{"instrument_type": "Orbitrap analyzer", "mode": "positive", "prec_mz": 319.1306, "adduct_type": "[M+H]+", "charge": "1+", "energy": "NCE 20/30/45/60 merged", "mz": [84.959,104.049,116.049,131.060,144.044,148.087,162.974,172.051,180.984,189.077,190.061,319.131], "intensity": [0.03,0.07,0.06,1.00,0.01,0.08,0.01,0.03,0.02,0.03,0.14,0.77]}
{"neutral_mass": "318.1229", "formula": "C17H14N6O", "smiles": "O=C(NCc1nc2ccccc2[nH]1)c1cc(-c2ccncc2)n[nH]1"}
